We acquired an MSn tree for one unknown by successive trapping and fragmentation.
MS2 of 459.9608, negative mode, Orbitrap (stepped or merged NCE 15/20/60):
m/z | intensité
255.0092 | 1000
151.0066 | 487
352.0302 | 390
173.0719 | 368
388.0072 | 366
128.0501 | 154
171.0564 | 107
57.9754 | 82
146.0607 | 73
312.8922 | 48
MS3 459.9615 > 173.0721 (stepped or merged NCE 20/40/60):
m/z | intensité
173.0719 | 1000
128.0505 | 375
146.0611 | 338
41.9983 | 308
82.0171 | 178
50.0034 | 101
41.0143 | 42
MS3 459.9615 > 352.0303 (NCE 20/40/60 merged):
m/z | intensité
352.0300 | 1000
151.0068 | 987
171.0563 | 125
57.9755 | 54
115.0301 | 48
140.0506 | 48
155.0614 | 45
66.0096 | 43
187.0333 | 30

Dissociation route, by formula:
C18H14Cl4N3OS- -(C8H5Cl4NS)-> C10H9N2O-
C18H14Cl4N3OS- -(Cl3H3)-> C18H11ClN3OS-
- Precursor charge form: [M-H]-
- Formula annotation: C18H15Cl4N3OS
- Predicted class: Cinnamic acids and derivatives / Cinnamic acid amides
- Proposed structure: O=C(C=Cc1ccccc1)NC(NC(=S)Nc1ccc(Cl)cc1)C(Cl)(Cl)Cl
